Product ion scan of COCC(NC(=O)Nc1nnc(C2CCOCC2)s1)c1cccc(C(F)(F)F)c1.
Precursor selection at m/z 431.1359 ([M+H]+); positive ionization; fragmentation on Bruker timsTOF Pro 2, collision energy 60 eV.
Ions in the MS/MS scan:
<pre>
(75.0016, 186)
(126.0381, 55)
(128.0287, 69)
(140.0288, 97)
(141.0359, 60)
(142.0437, 59) "C5H8N3S+"
(149.0408, 49)
(151.0360, 87)
(153.0361, 51)
(156.0602, 124)
(168.0598, 307)
(171.0429, 76)
(183.0625, 80)
(186.0704, 999)
(194.0388, 120) "C8H8N3OS+"
(212.0495, 264)
</pre>
CCS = 203.7
